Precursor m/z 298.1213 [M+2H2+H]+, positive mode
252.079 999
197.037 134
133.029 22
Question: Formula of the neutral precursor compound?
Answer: C13H15N3O3S
Question: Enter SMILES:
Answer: CCc1ccsc1C(=O)N1CCOCC1c1ncon1
Question: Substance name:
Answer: 4-(3-ethylthiophene-2-carbonyl)-3-(1,2,4-oxadiazol-3-yl)morpholine
Question: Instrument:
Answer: Bruker timsTOF Pro 2
Question: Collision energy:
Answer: 20 eV
Question: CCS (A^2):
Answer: 244.6
